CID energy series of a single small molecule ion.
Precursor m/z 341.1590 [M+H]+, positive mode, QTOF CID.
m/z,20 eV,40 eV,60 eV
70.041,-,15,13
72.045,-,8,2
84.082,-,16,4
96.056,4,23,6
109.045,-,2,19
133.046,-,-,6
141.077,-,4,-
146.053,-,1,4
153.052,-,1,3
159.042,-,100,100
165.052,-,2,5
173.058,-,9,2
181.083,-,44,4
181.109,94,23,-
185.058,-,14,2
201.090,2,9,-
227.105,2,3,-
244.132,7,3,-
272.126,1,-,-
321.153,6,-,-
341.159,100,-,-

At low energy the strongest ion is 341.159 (C16H20F3N4O+), but at high energy 159.042 (C8H6F3+) outgrows it.
{"formula": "C16H19F3N4O", "name": "N-{2-methyl-1-[4-(trifluoromethyl)phenyl]propan-2-yl}-2-(1H-1,2,4-triazol-1-yl)propanamide", "smiles": "CC(C(=O)NC(C)(C)Cc1ccc(C(F)(F)F)cc1)n1cncn1"}
